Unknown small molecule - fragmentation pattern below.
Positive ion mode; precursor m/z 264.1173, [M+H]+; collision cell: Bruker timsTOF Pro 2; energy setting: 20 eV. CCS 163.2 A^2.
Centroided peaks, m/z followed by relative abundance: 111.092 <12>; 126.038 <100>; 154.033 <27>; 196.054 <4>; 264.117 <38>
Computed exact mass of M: 263.1092
Formula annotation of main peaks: 196.054 C8H10N3OS+, 126.038 C6H8NS+, 111.092 C6H11N2+
Which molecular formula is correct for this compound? C13H17N3OS
Please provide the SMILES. CCc1nc(Cc2nc(C3CCCC3)no2)cs1
